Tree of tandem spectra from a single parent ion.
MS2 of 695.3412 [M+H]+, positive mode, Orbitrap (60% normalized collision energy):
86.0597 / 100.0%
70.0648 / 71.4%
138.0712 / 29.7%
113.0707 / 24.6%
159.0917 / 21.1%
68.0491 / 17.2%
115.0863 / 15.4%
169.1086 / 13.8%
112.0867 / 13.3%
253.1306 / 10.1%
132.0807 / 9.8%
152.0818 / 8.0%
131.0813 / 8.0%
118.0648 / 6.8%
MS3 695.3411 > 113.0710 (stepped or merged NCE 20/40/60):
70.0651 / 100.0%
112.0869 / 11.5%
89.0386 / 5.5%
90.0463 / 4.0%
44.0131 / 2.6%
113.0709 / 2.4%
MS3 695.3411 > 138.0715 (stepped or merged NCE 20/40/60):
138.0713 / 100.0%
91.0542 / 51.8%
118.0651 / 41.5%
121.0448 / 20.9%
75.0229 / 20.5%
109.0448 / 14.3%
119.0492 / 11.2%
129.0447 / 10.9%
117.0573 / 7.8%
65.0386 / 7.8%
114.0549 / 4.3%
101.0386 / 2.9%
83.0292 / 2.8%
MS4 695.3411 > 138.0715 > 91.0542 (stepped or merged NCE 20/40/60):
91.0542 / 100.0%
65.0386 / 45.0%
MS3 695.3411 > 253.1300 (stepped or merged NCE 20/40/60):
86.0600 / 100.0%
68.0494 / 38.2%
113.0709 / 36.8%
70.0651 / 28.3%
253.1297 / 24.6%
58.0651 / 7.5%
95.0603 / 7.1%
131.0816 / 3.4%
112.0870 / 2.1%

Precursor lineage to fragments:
C33H44FN10O6+ -(C28H35FN8O5)-> C5H9N2O+
C33H44FN10O6+ -(C25H35N9O6)-> C8H9FN+ -(CH2FN)-> C7H7+
C33H44FN10O6+ -(C22H27FN6O3)-> C11H17N4O3+
Formula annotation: C33H43FN10O6. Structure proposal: NC(=O)C(Cc1c[nH]c2ccccc12)NC(=O)CNC(=O)C(CCCN=C(N)N)NC(=O)C1CC(O)CN1C(=O)C(N)Cc1ccc(F)cc1. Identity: Nemifitide.
